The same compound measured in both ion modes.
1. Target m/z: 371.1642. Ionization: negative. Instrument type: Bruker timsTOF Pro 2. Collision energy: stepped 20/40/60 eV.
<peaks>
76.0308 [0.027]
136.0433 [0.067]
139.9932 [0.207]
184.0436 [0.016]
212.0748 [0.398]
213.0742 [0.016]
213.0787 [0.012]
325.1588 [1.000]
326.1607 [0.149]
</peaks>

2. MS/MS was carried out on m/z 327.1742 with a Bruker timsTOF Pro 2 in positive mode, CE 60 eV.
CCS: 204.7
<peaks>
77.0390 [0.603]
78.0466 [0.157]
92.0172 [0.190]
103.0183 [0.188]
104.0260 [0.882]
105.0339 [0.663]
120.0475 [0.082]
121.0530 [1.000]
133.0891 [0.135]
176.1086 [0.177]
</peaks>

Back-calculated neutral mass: 326.1660 from 371.1642 as [M+HCOO]-; 326.1669 from 327.1742 as [M+H]+.
1. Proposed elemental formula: C16H26N2O3S
2. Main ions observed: from the [M+HCOO]- precursor, 325.1588 C16H25N2O3S-, 212.0748 C10H14NO2S-, 139.9932 C6H4O2S-, 136.0433 C4H10NO2S-
3. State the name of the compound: 4-(diethylsulfamoyl)-N-(2-methylbutan-2-yl)benzamide
4. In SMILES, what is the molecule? CCN(CC)S(=O)(=O)c1ccc(C(=O)NC(C)(C)CC)cc1
